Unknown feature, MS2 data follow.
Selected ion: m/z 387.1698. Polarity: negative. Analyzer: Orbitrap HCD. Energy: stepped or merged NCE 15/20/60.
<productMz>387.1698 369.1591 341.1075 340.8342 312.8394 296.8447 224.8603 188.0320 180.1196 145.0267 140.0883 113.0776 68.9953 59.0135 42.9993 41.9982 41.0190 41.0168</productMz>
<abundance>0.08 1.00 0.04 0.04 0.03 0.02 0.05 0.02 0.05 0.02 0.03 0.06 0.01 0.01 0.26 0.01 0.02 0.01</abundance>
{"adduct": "[M-H]-", "fragments": "369.1591 C17H21BF3N2O3-; 113.0776 C5H10BO2-", "neutral_losses": "H2O (water) to 369.1591", "formula": "C17H24BF3N2O4", "rdbe": "6", "smiles": "CC(C)(NC(=O)c1ccccc1C(F)(F)F)C(=O)NC(CC(C)C)B(O)O"}
